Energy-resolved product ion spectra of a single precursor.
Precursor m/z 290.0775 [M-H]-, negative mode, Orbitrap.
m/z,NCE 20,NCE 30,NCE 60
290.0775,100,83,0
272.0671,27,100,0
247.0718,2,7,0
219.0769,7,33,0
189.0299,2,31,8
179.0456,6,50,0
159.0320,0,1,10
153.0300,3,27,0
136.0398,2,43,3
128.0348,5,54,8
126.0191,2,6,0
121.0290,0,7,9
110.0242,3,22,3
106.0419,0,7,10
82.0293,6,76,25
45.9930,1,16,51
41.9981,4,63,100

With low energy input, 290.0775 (C13H12N3O5-) is the prominent product ion; with high energy input, 41.9981 (CNO-) is.
1. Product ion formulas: 272.0671 C13H10N3O4-; 219.0769 C11H11N2O3-; 189.0299 C9H5N2O3-; 179.0456 C8H7N2O3-; 159.0320 C9H5NO2-; 153.0300 C6H5N2O3-; 136.0398 C7H6NO2-; 110.0242 C5H4NO2-
2. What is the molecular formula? C13H13N3O5
3. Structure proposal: Cc1c(C(=O)NC2CCC(=O)NC2=O)cccc1[N+](=O)[O-]
